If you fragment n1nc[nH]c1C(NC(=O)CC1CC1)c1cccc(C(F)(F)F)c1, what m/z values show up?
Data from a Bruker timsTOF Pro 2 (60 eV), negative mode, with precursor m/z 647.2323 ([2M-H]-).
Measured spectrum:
+++ [>30%]: 241.0706 [C10H8F3N4-] 323.1127 [C15H14F3N4O-]
++ [5-30%]: 98.0609 [C5H8NO-] 169.0273
+ [<5%]: 68.0250 [C2H2N3-] 224.0445 [C10H5F3N3-]
CCS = 243.4
